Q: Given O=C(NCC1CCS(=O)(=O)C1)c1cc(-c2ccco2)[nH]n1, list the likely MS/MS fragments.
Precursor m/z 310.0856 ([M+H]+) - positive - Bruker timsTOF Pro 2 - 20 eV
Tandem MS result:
161.0354 | 100 C8H5N2O2+; 310.0863 | 74 C13H16N3O4S+;
133.0324 | 23 C5H9O2S+; 292.0757 | 8 C13H14N3O3S+;
245.1167 | 2 C13H15N3O2+
Ion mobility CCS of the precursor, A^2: 169.6
